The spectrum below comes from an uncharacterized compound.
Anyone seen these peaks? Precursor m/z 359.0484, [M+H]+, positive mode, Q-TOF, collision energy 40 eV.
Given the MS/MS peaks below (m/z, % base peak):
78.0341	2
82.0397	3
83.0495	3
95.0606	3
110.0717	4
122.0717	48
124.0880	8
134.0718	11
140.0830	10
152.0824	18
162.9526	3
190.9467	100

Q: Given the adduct [M+H]+, what is the neutral mass? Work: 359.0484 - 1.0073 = 358.0411 Da.
161 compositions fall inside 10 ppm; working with C14H13Cl2FN4O2 (+3.3 ppm; RDBE 9).
Reading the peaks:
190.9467 C7H2Cl2FO+, loss of C7H12N4O
134.0718 C7H8N3+, loss of C7H6Cl2FNO2
122.0717 C6H8N3+, loss of C8H6Cl2FNO2
110.0717 C5H8N3+, loss of C9H6Cl2FNO2
83.0495 C5H7O+, loss of C9H7Cl2FN4O
ID: O=C(NCC1CCOC1c1ncn[nH]1)c1cc(F)c(Cl)cc1Cl  FORMULA: C14H13Cl2FN4O2
